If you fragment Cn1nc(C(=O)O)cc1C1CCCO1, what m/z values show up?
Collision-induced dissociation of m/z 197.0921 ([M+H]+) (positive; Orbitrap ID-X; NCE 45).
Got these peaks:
tall [over 30%]: 109.0395 [C5H5N2O+] 127.0501 [C5H7N2O2+] 179.0817 [C9H11N2O2+] 197.0922 [C9H13N2O3+]
medium [5 to 30%]: 71.0490 [C4H7O+]
short [up to 5%]: 54.0337 86.0034
